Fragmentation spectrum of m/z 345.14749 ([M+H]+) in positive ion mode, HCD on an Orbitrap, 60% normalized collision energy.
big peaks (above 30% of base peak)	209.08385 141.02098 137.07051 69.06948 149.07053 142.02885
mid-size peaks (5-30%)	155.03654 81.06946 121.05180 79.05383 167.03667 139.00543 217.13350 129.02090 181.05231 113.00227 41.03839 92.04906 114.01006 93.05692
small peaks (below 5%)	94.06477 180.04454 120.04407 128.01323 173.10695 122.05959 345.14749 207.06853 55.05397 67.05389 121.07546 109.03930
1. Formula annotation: C18H21ClN4O
2. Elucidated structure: O=c1ccc(C2CC2)nn1CC1CCN(c2ccncc2Cl)CC1
3. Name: 2-{[1-(3-chloropyridin-4-yl)piperidin-4-yl]methyl}-6-cyclopropyl-2,3-dihydropyridazin-3-one
